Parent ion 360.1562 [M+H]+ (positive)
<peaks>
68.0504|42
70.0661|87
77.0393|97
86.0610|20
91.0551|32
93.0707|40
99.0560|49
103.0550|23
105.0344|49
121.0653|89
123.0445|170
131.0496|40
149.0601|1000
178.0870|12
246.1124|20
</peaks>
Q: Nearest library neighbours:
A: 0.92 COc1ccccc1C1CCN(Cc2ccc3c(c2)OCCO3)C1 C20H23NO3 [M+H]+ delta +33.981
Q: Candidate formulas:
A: C18H21N3O5 (+2.2 ppm), C15H25ClF3NO3 (+3.9 ppm), C13H22ClN7O3 (+4.6 ppm), C13H19F2N7O3 (-7.9 ppm); 67 CHNOPSFCl formulas within 10 ppm
Q: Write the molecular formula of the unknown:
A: C18H21N3O5
Q: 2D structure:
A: Cn1cc(OC2CN(C(=O)Cc3ccc4c(c3)OCCO4)CC2O)cn1
Q: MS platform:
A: Bruker timsTOF Pro 2
Q: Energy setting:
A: 60 eV
Q: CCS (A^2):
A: 192.0
